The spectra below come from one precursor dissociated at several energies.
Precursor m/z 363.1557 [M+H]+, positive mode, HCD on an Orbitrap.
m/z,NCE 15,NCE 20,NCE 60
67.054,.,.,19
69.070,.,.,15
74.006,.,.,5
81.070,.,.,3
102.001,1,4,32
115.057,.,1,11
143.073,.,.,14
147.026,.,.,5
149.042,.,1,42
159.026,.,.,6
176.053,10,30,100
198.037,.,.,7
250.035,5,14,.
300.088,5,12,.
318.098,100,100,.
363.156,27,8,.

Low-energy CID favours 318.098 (C17H20NOS2+), whereas high-energy CID favours 176.053 (C10H10NS+).
FORMULA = C19H26N2OS2
NAME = N-[2-(1-benzothiophen-3-yl)-2-(dimethylamino)ethyl]-2-(cyclopentylsulfanyl)acetamide
SMILES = CN(C)C(CNC(=O)CSC1CCCC1)c1csc2ccccc12
